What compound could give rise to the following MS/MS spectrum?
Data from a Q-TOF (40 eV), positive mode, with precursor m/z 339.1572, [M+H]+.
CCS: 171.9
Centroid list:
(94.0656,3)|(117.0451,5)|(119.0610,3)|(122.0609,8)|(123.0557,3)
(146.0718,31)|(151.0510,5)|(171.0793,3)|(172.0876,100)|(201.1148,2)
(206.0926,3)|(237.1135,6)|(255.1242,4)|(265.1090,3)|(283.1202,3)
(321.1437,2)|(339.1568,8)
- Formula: C17H18N6O2
- Key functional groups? lactam; nitrile; pyridine
- Structure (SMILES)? Cc1noc(C2CC(=O)N(C3CN(c4nccc(C)c4C#N)C3)C2)n1
